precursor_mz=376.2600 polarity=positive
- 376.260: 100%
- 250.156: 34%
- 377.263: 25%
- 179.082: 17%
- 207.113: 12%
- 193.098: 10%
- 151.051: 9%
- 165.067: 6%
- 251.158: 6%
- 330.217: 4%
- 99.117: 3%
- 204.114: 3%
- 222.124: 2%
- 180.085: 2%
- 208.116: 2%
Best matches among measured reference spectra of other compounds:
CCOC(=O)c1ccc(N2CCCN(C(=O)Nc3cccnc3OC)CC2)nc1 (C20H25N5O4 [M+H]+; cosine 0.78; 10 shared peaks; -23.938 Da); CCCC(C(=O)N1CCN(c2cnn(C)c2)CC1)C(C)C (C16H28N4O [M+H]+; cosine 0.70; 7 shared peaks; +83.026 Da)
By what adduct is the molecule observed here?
[M+H]+
What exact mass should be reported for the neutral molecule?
375.2522
Based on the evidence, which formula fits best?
C21H33N3O3
Major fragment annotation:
330.217 C19H28N3O2+, 250.156 C13H20N3O2+, 207.113 C11H15N2O2+, 193.098 C10H13N2O2+, 179.082 C9H11N2O2+, 165.067 C8H9N2O2+, 151.051 C7H7N2O2+, 99.117 C7H15+
Q: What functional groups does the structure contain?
ester, amide, pyridine
Translate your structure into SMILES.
CCOC(=O)c1ccc(N2CCCN(C(=O)C(C)C(CC)CC)CC2)nc1
Can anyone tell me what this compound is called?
ethyl 6-[4-(3-ethyl-2-methylpentanoyl)-1,4-diazepan-1-yl]pyridine-3-carboxylate
Instrument:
Bruker timsTOF Pro 2
Collision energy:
stepped 20/40/60 eV
Collision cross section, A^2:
192.2
